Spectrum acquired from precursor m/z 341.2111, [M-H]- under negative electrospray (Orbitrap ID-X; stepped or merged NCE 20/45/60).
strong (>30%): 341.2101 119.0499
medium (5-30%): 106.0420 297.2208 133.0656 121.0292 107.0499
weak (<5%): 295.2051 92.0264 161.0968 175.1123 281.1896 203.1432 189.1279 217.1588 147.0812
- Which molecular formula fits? C22H30O3
- Structural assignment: C=CCC=CCC=CCCCCCCCc1cccc(O)c1C(=O)O
- Substance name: 2-Hydroxy-6-pentadeca-8,11,14-trienylbenzoic acid
- Source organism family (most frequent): Anacardiaceae
